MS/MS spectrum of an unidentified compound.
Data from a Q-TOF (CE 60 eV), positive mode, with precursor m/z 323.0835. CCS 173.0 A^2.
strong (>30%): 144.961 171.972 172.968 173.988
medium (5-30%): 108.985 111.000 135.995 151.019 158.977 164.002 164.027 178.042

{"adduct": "[M+H]+", "formula": "C15H16Cl2N4", "smiles": "Clc1ccc(N2CCC(NCc3cncnc3)C2)c(Cl)c1", "name": "1-(2,4-dichlorophenyl)-N-[(pyrimidin-5-yl)methyl]pyrrolidin-3-amine"}
